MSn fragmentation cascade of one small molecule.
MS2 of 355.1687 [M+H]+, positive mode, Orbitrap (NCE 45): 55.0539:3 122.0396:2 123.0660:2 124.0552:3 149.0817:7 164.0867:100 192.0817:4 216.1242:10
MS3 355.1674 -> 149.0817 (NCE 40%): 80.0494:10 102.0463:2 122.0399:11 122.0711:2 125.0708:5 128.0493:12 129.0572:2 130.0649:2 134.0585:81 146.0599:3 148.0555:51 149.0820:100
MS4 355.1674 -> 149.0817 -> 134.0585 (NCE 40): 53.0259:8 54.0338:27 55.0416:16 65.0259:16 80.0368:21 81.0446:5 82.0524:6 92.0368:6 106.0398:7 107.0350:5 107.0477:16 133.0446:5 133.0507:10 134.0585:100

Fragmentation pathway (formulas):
C18H20FN6O+ -(C11H11FN2O)-> C7H9N4+ -(CH3)-> C6H6N4+
1. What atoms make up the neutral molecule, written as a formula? C18H19FN6O
2. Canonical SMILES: CCc1cc(NC2CCCN(c3ccccc3F)C2=O)n2ncnc2n1
